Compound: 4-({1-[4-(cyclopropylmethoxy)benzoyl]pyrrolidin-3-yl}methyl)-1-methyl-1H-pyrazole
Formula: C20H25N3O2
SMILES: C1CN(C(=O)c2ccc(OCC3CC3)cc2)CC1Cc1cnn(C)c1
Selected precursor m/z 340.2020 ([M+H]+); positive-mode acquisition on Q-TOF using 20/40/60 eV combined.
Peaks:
strong (30-100%): [121.029, 175.076, 340.203]
medium (5-30%): [93.034, 95.061, 166.135, 286.156]
weak (0-5%): [149.108]
CCS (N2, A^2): 188.4
